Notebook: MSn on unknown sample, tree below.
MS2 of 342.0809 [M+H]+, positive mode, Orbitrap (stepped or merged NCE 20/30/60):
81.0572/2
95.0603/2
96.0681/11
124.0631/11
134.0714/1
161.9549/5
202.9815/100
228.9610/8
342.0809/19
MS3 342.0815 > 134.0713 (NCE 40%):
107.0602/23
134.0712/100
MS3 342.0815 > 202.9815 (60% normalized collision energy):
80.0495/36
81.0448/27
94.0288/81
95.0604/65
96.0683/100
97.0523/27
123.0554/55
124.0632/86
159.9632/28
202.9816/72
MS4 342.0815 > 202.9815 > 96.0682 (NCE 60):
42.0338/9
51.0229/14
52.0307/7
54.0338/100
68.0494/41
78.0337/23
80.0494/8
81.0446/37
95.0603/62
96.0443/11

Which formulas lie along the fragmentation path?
C14H21BrN3O2+ -(C7H13BrO2)-> C7H8N3+
C14H21BrN3O2+ -(C8H13NO)-> C6H8BrN2O+ -(CBrO)-> C5H8N2+
Anyone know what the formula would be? C14H20BrN3O2. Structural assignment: CC(C)C1(CNC(=O)Nc2cc(=O)n(C)cc2Br)CC1.
